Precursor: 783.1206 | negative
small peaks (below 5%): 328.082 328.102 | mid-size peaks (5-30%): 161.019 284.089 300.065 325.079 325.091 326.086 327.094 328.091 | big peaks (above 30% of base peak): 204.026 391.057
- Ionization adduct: [2M-H]-
- Elemental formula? C15H15F3N2O5S
- Which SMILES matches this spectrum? NC(=O)C1CCS(=O)(=O)C12CN(C(=O)c1cc(O)cc(C(F)(F)F)c1)C2
- Instrument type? Bruker timsTOF Pro 2
- Collision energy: 40 eV
- CCS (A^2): 272.6
